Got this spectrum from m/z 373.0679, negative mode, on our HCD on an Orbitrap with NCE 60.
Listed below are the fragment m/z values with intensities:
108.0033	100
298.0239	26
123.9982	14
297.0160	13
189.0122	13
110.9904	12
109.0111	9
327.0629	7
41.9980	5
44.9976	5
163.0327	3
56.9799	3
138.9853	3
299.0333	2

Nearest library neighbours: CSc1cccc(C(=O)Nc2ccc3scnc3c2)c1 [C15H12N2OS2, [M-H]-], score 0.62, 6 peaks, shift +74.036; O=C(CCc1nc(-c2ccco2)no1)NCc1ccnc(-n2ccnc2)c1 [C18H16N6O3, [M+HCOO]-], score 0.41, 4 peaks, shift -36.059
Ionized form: [M+HCOO]-
What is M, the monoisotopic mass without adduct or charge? 328.0704
Which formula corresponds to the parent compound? C17H16N2OS2
List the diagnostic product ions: 41.9980 = cyanate
Total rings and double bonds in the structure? 11
Annotated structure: CCSc1cccc(C(=O)Nc2ccc3nc(C)sc3c2)c1
